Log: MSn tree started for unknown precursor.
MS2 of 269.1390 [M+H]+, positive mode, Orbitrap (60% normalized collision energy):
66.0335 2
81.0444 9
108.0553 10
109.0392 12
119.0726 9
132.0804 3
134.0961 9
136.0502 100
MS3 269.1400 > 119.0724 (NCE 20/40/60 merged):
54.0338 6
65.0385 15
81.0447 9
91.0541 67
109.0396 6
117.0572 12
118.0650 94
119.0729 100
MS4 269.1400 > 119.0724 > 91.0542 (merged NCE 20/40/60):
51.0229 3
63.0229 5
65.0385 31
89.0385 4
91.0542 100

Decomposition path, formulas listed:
C15H17N4O+ -(C7H8N3O)-> C8H9N+ -(CH2N)-> C7H7+
{"formula": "C15H16N4O", "smiles": "Cc1ccc2c(c1)CCN2C(=O)Nc1cnc(C)nc1"}
